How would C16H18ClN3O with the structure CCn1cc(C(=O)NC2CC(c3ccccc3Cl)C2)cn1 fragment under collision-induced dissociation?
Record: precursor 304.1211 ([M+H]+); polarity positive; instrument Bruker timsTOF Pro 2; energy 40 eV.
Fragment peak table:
[95.025,0.111];
[97.077,0.031];
[115.055,0.127];
[123.056,0.173];
[125.016,0.362];
[127.055,0.065];
[128.062,0.193];
[129.070,0.606];
[130.078,1.000];
[150.024,0.028];
[165.047,0.153]
